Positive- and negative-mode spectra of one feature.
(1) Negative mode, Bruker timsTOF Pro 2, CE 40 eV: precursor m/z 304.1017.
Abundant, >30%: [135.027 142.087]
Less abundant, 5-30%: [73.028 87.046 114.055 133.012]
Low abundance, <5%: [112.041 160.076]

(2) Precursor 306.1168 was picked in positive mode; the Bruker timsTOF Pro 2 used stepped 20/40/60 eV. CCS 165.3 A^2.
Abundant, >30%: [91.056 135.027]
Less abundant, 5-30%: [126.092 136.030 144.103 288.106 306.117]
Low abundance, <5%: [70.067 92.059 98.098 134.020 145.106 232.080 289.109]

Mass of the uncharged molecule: 305.1090 from 304.1017 as [M-H]-, 305.1095 from 306.1168 as [M+H]+.
Best-fit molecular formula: C16H19NO3S
Assign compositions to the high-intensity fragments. from the [M+H]+ precursor, 288.106 C16H18NO2S+; 144.103 C7H14NO2+; 135.027 C8H7S+; 126.092 C7H12NO+; 91.056 C7H7+
Structure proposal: CC(CN(C(=O)C1CSc2ccccc21)C1CC1)C(=O)O
